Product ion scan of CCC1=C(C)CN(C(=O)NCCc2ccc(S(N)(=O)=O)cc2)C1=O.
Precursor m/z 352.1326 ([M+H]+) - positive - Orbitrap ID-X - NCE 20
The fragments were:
dominant (>30%): 126.091 | intermediate (5-30%): 124.076 / 167.016 / 181.097 / 335.106 / 352.132
